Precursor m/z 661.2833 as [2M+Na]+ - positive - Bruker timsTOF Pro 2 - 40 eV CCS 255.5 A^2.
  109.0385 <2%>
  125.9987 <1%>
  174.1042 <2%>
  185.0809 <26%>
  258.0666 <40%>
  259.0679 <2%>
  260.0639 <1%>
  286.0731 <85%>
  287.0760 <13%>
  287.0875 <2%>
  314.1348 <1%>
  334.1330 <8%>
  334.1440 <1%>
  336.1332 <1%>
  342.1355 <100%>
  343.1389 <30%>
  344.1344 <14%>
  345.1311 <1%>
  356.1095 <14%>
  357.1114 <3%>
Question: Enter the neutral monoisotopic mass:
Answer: 319.1467
Question: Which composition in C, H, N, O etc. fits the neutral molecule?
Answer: C15H21N5OS
Question: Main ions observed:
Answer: 342.1355 C15H21N5NaOS+, 286.0731 C11H13N5NaOS+
Question: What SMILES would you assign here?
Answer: CNC(=O)C(Cc1ccccc1)Sc1nnnn1C(C)(C)C
